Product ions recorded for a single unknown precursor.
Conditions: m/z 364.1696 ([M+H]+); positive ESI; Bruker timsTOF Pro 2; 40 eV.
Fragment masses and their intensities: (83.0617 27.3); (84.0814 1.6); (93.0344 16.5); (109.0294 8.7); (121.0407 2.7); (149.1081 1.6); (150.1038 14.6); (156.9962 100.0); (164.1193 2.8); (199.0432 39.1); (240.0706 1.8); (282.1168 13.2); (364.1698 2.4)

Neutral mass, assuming [M+H]+: 364.1696 - 1.0073 = 363.1623 Da.
10 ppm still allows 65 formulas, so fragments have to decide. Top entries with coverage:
C18H23ClFN5 -0.8 ppm, 100%
C15H26FN3O4S -1.3 ppm, 100%
C18H25N3O3S +1.8 ppm, 100%
C13H20F3N7O2 -2.0 ppm, 100%
C14H24F2N5O2P -3.4 ppm, 100%
The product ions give C18H25N3O3S and C18H23ClFN5 the same support; formula: C18H25N3O3S (+1.8 ppm, RDBE 8).
Formulas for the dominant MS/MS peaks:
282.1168 C14H20NO3S+, loss of C4H6N2
199.0432 C9H11O3S+, loss of C9H15N3
156.9962 C6H5O3S+, loss of C12H21N3
150.1038 C8H12N3+, loss of C10H14O3S
93.0344 C6H5O+, loss of C12H21N3O2S
83.0617 C4H7N2+, loss of C14H19NO3S
Portions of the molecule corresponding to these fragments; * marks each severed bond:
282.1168 *C1CCCCN1S(=O)(=O)c1ccc(OC(C)C)cc1
199.0432 *S(=O)(=O)c1ccc(OC(C)C)cc1
156.9962 *Oc1ccc(S(*)(=O)=O)cc1
150.1038 *N1CCCCC1c1ccnn1*
The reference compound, CC(C)Oc1ccc(S(=O)(=O)N2CCCCC2c2ccnn2C)cc1, has the formula C18H25N3O3S.
